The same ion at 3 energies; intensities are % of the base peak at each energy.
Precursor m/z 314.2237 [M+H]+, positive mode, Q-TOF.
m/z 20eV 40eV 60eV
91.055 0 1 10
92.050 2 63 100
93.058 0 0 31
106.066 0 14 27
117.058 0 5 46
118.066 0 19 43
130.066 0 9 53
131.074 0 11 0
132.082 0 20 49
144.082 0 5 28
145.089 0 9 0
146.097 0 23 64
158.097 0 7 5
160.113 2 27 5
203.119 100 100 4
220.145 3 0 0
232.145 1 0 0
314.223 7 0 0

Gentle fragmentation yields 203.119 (C12H15N2O+) as the main ion, while stronger fragmentation makes 92.050 (C6H6N+) the main ion.
{"fragments": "203.119 C12H15N2O+; 160.113 C11H14N+; 146.097 C10H12N+; 144.082 C10H10N+; 132.082 C9H10N+; 131.074 C9H9N+; 130.066 C9H8N+; 118.066 C8H8N+", "formula": "C19H27N3O", "smiles": "C1C(NC(=O)N2CCC(Cc3cccnc3)CC2)C1C1CCC1"}
